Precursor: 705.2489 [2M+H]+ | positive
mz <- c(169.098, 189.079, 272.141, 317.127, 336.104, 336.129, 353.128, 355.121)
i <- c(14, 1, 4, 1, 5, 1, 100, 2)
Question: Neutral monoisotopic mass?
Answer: 352.1205
Question: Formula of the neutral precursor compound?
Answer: C15H20N4O4S
Question: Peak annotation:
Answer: 272.141 C15H18N3O2+
Question: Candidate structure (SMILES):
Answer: NC1CCN(C(=O)C2CC(=O)N(c3cccc(S(N)(=O)=O)c3)C2)C1
Question: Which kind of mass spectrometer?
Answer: Bruker timsTOF Pro 2
Question: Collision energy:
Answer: 40 eV
Question: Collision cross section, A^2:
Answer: 241.7
